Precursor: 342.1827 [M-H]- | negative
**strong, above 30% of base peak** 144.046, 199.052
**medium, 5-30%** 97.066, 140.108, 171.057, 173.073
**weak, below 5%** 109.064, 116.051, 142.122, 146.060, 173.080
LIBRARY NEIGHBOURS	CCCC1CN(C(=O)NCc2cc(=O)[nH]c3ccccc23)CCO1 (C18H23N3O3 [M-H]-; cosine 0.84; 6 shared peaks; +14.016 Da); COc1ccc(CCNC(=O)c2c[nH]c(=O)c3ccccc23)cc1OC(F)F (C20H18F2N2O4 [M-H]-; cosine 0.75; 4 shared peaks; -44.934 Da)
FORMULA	C19H25N3O3
FRAGMENTS	199.052 C11H7N2O2-, 144.046 C9H6NO-, 140.108 C8H14NO-
SMILES	CN(CC1CCCCC1O)C(=O)NCc1cc(=O)[nH]c2ccccc12
INSTRUMENT	Bruker timsTOF Pro 2
COLLISION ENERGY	40 eV
CCS	182.9
